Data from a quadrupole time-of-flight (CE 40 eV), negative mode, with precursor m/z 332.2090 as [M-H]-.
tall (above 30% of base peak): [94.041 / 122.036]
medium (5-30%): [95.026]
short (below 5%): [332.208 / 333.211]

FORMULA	C17H27N5O2
SMILES	O=C(CCc1nnc[nH]1)N1CC2CN(CC3CCCCO3)CC2C1
NAME	1-[(3aR,6aS)-5-[(oxan-2-yl)methyl]-octahydropyrrolo[3,4-c]pyrrol-2-yl]-3-(4H-1,2,4-triazol-3-yl)propan-1-one
